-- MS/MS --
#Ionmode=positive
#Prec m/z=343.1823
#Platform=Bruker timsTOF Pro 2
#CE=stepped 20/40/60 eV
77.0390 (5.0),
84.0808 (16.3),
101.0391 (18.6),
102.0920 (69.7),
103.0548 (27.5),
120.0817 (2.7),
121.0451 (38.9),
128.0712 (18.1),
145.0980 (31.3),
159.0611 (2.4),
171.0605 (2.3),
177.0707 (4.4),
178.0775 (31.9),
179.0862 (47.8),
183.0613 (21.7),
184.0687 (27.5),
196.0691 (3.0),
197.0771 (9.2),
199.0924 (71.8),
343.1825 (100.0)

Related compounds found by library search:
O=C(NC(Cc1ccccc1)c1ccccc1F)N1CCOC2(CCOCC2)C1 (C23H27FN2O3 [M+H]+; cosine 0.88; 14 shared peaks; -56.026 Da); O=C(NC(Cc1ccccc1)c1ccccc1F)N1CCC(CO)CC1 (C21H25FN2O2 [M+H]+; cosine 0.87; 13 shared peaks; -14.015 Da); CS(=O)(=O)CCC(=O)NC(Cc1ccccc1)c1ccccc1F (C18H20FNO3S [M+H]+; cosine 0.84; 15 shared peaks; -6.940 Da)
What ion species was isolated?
[M+H]+
Possible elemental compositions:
C11H26N4O8 (-0.1 ppm), C20H23FN2O2 (+2.0 ppm), C10H21F3N8O2 (+3.1 ppm), C12H28ClFN6S (-5.4 ppm), C14H28ClFN2O4 (+8.4 ppm); 47 CHNOPSFCl formulas within 10 ppm
Provide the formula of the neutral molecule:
C20H23FN2O2
Marker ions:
77.0390 = phenyl
What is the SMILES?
O=C(NC(Cc1ccccc1)c1ccccc1F)N1CCC(CO)C1
